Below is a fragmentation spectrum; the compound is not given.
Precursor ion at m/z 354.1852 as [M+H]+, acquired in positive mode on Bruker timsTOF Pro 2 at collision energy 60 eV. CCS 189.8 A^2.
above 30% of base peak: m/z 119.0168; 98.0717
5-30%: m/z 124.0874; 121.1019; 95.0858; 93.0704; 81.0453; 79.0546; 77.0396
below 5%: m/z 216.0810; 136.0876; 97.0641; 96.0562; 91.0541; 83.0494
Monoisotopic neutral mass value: 353.1773
Which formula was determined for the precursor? C17H28N3O3S+
Annotated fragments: 124.0874 C6H10N3+, 121.1019 C9H13+, 119.0168 C4H7O2S+, 98.0717 C4H8N3+, 93.0704 C7H9+, 81.0453 C4H5N2+, 79.0546 C6H7+, 77.0396 C6H5+
Ion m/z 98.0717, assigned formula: C4H8N3+
How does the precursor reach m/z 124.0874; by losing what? C11H18O3S
Determine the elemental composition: C17H27N3O3S
RDB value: 6
Annotated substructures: amide; pyrazole
Structure, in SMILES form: Cc1cc(NC(=O)CCC2CCCCC2)n(C2CCS(=O)(=O)C2)n1
